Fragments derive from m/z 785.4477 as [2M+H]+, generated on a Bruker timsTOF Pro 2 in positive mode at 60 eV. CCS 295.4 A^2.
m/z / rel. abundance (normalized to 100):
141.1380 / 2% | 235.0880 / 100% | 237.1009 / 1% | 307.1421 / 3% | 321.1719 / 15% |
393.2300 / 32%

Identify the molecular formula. C23H28N4O2
Which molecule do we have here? 2-methyl-2-{4-[1-(3-methylphenyl)-1H-1,3-benzodiazole-5-carbonyl]piperazin-1-yl}propan-1-ol
Compound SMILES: Cc1cccc(-n2cnc3cc(C(=O)N4CCN(C(C)(C)CO)CC4)ccc32)c1
